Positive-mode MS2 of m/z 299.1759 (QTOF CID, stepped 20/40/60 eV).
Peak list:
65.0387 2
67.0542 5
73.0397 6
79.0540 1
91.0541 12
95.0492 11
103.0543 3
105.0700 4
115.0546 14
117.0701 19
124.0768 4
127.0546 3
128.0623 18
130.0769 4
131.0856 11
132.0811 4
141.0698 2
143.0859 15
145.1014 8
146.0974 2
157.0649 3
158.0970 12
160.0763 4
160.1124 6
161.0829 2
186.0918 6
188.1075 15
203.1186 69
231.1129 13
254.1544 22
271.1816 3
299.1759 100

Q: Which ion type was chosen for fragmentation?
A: [M+H-CH3OH]+
Q: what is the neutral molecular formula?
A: C19H26N2O3
Q: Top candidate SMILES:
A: COC(C)(C(=O)N1CCC(C(N)=O)(c2ccccc2)CC1)C1CC1
Q: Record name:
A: 1-(2-cyclopropyl-2-methoxypropanoyl)-4-phenylpiperidine-4-carboxamide
